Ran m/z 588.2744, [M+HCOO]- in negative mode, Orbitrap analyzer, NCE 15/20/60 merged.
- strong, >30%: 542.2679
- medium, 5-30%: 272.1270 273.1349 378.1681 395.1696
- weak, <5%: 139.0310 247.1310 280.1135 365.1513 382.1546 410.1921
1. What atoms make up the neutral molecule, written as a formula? C27H35F2N7O3
2. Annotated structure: C1CCC(N2CC(F)(F)C(=O)N(C)c3cnc(Nc4ccc(C(=O)NC5CCN(C)CC5)cc4OC)nc32)C1
